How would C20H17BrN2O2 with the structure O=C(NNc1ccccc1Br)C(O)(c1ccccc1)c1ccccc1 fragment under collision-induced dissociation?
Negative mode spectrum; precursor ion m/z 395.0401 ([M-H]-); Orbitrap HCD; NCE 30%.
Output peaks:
m/z	Int.	Ion
41.998	34	CNO-
78.918	1000	Br-
169.960	316	C6H5BrN-
183.081	35	C13H11O-
210.068	64	C14H10O2-
210.950	34	C7H4BrN2O-
211.075	67	C14H11O2-
395.039	152	C20H16BrN2O2-
